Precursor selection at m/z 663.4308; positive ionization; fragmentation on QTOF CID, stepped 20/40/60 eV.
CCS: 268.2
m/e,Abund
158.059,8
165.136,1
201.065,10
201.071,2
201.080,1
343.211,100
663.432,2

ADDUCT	[2M+Na]+
NEUTRAL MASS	320.2212
FORMULA	C17H28N4O2
GROUPS	tertiary amine, urea, pyridine, piperazine
SMILES	Cc1cc(C)c(CNC(=O)N2CCN(C(C)(C)C)CC2)c(=O)[nH]1
